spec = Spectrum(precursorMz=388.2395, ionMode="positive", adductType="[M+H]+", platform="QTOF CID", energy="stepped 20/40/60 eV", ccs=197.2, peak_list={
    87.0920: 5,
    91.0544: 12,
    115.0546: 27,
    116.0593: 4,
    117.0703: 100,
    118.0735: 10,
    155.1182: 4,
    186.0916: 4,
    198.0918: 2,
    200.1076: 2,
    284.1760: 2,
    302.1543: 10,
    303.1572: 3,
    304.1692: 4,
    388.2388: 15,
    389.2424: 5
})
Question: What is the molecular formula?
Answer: C25H29N3O
Question: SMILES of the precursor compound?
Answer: O=C(CCCc1c[nH]c2ccccc12)N1CCN(CC=Cc2ccccc2)CC1
